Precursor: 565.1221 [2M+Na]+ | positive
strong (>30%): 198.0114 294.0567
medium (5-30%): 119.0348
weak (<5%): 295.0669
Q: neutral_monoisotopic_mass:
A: 271.0667
Q: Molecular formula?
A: C15H13NO2S
Q: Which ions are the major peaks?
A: 294.0567 C15H13NNaO2S+; 198.0114 C10H7NaOS+
Q: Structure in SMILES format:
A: Cc1cnc(CS(=O)c2ccc3ccccc3c2)o1
Q: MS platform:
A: Bruker timsTOF Pro 2
Q: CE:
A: 40 eV
Q: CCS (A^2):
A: 228.5
